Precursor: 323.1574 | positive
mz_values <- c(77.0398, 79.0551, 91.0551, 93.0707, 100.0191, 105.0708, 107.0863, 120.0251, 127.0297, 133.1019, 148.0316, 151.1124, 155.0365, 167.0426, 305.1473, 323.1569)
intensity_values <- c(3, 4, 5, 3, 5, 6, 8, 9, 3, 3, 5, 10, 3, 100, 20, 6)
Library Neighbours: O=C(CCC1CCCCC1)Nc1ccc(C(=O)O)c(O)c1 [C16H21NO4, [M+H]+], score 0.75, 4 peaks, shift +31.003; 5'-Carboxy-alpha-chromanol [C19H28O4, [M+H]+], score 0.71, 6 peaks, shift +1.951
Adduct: [M+H]+
Formula: C17H20F2N2O2
Fragments: 305.1473 C17H19F2N2O+; 167.0426 C8H5F2N2+
Smiles: N#Cc1cc(F)c(NCC2CCC3(CCOCC3)C2O)c(F)c1
Instrument: Bruker timsTOF Pro 2
Collision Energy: 20/40/60 eV combined
Ccs: 174.8
